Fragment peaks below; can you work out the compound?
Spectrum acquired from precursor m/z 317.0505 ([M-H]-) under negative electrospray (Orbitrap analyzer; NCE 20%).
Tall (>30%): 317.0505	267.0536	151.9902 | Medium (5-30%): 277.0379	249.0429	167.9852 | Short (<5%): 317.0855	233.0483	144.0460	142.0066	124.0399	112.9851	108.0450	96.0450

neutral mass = 318.0583
precursor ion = C13H12ClF2N2O3-
fragments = 267.0536 C12H12ClN2O3-; 167.9852 C7H3ClNO2-; 151.9902 C7H3ClNO-
formula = C13H13ClF2N2O3
rdbe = 7
groups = amide; lactam; benzene ring; aryl chloride
smiles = O=C1CCCC(C(=O)Nc2ccc(Cl)cc2OC(F)F)N1
